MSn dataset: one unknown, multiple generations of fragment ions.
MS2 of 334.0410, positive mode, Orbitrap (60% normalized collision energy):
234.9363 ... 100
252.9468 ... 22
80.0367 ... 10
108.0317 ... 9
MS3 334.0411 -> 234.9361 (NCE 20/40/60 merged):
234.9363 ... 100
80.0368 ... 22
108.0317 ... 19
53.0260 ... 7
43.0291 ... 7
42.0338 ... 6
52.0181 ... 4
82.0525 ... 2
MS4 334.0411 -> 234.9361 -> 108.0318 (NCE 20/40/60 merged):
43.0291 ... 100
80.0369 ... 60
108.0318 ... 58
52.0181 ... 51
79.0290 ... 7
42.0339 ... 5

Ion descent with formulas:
C11H17IN3O+ -(C6H13N)-> C5H4IN2O+ -(I)-> C5H4N2O+
Which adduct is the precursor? [M+H]+
Anyone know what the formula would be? C11H16IN3O
Structure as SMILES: Cn1cc(I)c(C(=O)N2CCCCCC2)n1
